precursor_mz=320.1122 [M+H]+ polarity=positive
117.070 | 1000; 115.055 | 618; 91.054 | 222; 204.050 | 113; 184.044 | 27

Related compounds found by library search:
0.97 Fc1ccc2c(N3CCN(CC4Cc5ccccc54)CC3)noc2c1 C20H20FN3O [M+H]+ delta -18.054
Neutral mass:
319.1045
Formula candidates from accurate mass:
C15H12F3N5 (+1.4 ppm), C10H23Cl2N3O4 (-5.1 ppm), C14H16F3NO4 (+5.6 ppm), C12H18F5NOS (+6.3 ppm), C17H15F2NO3 (+9.2 ppm); 56 CHNOPSFCl formulas within 10 ppm
Composition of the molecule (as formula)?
C15H12F3N5
Composition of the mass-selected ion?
C15H13F3N5+
What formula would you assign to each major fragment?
204.050 C6H5F3N5+, 117.070 C9H9+, 115.055 C9H7+, 91.054 C7H7+
Proposed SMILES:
FC(F)(F)c1cc(NCC2Cc3ccccc32)n2ncnc2n1
Compound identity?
N-({bicyclo[4.2.0]octa-1,3,5-trien-7-yl}methyl)-5-(trifluoromethyl)-[1,2,4]triazolo[1,5-a]pyrimidin-7-amine
Which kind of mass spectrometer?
Bruker timsTOF Pro 2
Collision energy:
40 eV
Collision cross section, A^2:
169.1
